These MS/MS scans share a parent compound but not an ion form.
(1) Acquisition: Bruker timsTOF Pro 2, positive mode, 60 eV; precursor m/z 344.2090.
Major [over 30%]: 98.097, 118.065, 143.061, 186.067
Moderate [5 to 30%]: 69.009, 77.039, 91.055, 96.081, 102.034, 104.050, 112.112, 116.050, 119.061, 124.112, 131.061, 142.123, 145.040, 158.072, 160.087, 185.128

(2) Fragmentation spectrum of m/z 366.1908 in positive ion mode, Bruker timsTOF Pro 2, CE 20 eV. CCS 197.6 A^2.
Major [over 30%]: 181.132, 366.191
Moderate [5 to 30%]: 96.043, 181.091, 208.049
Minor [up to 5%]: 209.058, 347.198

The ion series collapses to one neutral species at 343.2017 from 344.2090 as [M+H]+, 343.2016 from 366.1908 as [M+Na]+.
FORMULA	C18H25N5O2
FRAGMENTS	from the [M+Na]+ precursor, 208.049 C10H7N3NaO+, 181.132 C8H18N2NaO+, 96.043 C3H7NNaO+
SMILES	O=C(NCC(O)CN1CCCCC1)Nc1ccn(-c2ccccc2)n1
